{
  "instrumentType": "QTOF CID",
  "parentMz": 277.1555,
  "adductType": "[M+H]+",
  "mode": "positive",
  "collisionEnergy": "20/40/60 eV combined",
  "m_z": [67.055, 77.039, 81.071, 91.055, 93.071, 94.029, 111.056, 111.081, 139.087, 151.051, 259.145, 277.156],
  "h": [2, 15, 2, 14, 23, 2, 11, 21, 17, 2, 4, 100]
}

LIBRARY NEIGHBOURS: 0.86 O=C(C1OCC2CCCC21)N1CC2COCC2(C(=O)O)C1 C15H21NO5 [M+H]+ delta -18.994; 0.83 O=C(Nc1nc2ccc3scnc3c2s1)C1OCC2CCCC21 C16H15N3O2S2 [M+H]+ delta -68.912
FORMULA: C15H20N2O3
NEUTRAL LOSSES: H2O (water) to 259.145
SMILES: CCOc1cccnc1NC(=O)C1OCC2CCCC21
